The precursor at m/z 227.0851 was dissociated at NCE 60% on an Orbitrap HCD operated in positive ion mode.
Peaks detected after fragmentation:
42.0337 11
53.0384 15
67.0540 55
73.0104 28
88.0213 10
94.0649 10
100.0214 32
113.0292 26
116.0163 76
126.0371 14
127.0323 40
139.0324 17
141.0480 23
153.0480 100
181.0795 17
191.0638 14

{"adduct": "[M+H]+", "formula": "C10H14N2O2S", "smiles": "Cc1csc(N2CCCC(C(=O)O)C2)n1", "name": "1-(4-methyl-1,3-thiazol-2-yl)piperidine-3-carboxylic acid"}
